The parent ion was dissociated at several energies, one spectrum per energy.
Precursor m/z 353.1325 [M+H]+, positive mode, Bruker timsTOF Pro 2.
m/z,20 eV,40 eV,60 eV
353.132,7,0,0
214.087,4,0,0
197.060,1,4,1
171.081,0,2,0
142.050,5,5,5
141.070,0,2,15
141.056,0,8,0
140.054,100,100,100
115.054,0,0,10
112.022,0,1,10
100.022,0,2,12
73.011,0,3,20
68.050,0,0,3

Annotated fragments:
141.070 C11H9+; 140.054 C7H10NS+; 100.022 C4H6NS+
Top-ranked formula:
C20H20N2O2S
SMILES:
c1(Oc2ccccc2)cccc(C(=O)NC(C)(C)c2nc(C)cs2)c1
